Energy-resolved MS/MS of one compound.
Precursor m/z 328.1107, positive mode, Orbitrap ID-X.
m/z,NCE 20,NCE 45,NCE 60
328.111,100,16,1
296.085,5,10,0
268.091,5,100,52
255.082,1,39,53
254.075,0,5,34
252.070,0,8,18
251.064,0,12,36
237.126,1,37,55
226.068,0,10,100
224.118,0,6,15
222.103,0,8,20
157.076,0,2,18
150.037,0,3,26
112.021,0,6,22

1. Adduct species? [M+H]+
2. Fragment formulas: 268.091 C15H14N3S+, 254.075 C14H12N3S+, 251.064 C15H11N2S+, 224.118 C14H14N3+, 222.103 C14H12N3+
3. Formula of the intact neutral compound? C17H17N3O2S
4. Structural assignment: COC(=O)CSc1cc(C)nc2c(-c3ccccc3)c(C)nn12
